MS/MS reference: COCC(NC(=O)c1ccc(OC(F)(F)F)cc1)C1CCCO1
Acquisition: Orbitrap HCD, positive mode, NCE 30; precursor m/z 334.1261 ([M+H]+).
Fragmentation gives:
55.0178 3
57.0698 2
67.0541 6
69.0697 10
71.0490 49
79.0541 10
85.0646 7
96.0806 2
97.0647 46
115.0753 11
189.0158 67
206.0423 9
284.0899 6
302.1000 100
